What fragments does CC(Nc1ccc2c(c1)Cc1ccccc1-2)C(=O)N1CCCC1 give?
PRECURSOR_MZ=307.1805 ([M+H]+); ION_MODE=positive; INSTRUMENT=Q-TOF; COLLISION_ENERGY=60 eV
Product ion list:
- (72.0809 4%) [C4H10N+]
- (152.0622 8%) [C12H8+]
- (153.0702 20%) [C12H9+]
- (164.0622 7%) [C13H8+]
- (165.0706 100%) [C13H9+]
- (166.0779 76%) [C13H10+]
- (178.0783 5%) [C14H10+]
- (179.0854 11%) [C14H11+]
- (180.0815 84%) [C13H10N+]
- (189.0703 5%) [C15H9+]
- (190.0782 7%) [C15H10+]
- (191.0858 12%) [C15H11+]
- (192.0846 5%)
- (193.0892 13%) [C14H11N+]
- (206.0968 12%) [C15H12N+]
- (207.1038 13%) [C15H13N+]
- (208.1127 22%) [C15H14N+]
